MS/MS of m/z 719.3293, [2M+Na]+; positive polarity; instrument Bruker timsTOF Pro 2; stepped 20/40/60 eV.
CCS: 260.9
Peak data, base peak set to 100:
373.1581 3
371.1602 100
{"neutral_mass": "348.1699", "formula": "C19H20N6O", "fragments": "371.1602 C19H20N6NaO+"}
